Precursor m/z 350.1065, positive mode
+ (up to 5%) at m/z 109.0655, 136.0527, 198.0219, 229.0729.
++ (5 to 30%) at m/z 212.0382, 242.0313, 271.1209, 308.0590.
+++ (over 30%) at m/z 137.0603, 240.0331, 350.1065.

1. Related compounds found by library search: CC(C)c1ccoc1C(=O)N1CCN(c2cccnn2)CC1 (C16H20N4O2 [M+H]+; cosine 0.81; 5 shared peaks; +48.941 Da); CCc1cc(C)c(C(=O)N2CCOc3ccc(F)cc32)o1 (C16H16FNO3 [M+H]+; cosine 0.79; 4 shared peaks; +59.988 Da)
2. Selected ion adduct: [M+H]+
3. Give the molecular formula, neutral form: C17H19NO5S
4. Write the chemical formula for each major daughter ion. 271.1209 C16H17NO3+; 240.0331 C10H10NO4S+; 137.0603 C8H9O2+
5. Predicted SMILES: CC(C)c1ccoc1C(=O)N1CCOc2ccc(S(C)(=O)=O)cc21
6. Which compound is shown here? 6-methanesulfonyl-4-[3-(propan-2-yl)furan-2-carbonyl]-3,4-dihydro-2H-1,4-benzoxazine
7. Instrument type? Bruker timsTOF Pro 2
8. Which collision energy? 20 eV
9. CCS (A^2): 176.1
